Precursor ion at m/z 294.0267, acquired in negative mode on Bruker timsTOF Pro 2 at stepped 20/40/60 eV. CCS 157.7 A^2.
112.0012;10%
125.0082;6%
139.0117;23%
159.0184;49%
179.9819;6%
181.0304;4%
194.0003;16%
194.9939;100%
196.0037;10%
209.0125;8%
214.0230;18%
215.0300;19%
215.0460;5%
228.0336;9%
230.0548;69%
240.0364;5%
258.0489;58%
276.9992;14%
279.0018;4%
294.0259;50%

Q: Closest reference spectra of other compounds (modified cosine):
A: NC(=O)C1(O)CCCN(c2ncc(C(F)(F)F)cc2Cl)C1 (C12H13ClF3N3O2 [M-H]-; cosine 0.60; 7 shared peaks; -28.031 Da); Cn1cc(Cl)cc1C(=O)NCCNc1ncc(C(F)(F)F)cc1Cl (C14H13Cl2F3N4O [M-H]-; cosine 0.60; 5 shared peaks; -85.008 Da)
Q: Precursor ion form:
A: [M-H]-
Q: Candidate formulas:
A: C9H10FNO9 (+0.1 ppm), C10H9ClF3N3O2 (+1.5 ppm), C7H16Cl2FN3O2S (+5.2 ppm), C16H4F3N3 (-5.9 ppm), C11H4F3N5O2 (+7.7 ppm); 51 CHNOPSFCl formulas within 10 ppm
Q: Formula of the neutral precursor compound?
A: C10H9ClF3N3O2
Q: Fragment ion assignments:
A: 258.0489 C10H7F3N3O2-; 230.0548 C9H7F3N3O-; 194.9939 C6H3ClF3N2-; 159.0184 C6H2F3N2-; 139.0117 C6HF2N2-
Q: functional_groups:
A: amide, alcohol, pyridine, trifluoromethyl, aryl chloride
Q: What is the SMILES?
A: NC(=O)C1(O)CN(c2ncc(C(F)(F)F)cc2Cl)C1
Q: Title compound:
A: 1-[3-chloro-5-(trifluoromethyl)pyridin-2-yl]-3-hydroxyazetidine-3-carboxamide
